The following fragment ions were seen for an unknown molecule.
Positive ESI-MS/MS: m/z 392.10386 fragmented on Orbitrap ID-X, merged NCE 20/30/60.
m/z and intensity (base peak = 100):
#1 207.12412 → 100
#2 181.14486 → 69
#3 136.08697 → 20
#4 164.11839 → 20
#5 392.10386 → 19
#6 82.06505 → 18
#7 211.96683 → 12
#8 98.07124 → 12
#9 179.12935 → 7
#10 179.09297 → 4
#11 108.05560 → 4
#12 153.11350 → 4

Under [M+H]+, neutral M equals 392.10386 - 1.0073 = 391.0966 Da.
85 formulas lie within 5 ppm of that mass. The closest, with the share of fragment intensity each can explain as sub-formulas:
C18H19Cl2N5O -0.2 ppm, 100%
C17H19ClN5O2P +0.2 ppm, 100%
C11H18ClF4N7S -0.8 ppm, 100%
Tie-break: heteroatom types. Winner C18H19Cl2N5O (-0.2 ppm, RDBE 11); runner-up C17H19ClN5O2P needs more element kinds.
What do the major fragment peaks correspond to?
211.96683 C9H4Cl2NO+, loss of C9H16N4
207.12412 C10H15N4O+, loss of C8H5Cl2N
181.14486 C9H17N4+, loss of C9H3Cl2NO
164.11839 C9H14N3+, loss of C9H6Cl2N2O
136.08697 C7H10N3+, loss of C11H10Cl2N2O
98.07124 C4H8N3+, loss of C14H12Cl2N2O
82.06505 C5H8N+, loss of C13H12Cl2N4O
Substructures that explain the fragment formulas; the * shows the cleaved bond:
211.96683 *C(=O)c1cc2c(Cl)c(Cl)ccc2[nH]1
207.12412 *C(=O)N1CCC(c2nncn2CC)CC1
181.14486 *N1CCC(c2nncn2CC)CC1
164.11839 *CCC(CC*)c1nncn1CC
Correct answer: Clc1c(Cl)ccc2[nH]c(C(=O)N3CCC(c4nncn4CC)CC3)cc12 with formula C18H19Cl2N5O
